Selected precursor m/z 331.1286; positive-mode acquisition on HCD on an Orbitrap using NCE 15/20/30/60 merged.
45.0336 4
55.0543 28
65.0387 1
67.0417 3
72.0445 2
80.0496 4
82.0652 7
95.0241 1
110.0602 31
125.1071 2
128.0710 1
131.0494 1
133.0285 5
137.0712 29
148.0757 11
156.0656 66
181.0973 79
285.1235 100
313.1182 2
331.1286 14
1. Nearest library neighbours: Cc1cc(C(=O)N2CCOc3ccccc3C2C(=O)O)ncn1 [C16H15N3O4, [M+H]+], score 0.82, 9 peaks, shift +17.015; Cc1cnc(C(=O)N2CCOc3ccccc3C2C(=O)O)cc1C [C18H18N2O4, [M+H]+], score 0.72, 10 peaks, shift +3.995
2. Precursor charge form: [M+H]+
3. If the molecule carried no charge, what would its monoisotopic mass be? 330.1216
4. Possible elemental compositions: C17H18N2O5 (-0.8 ppm), C14H22ClF3O3 (+1.1 ppm), C9H22N4O7S (+1.2 ppm), C9H20ClFN6O4 (-1.6 ppm), C10H15F5N6O (-4.3 ppm); 30 CHNOPSFCl formulas within 5 ppm
5. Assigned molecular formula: C17H18N2O5
6. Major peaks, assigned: 285.1235 C16H17N2O3+, 181.0973 C9H13N2O2+, 148.0757 C9H10NO+, 137.0712 C7H9N2O+, 110.0602 C6H8NO+
7. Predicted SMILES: CCCc1nc(C(=O)N2CCOc3ccccc3C2C(=O)O)co1
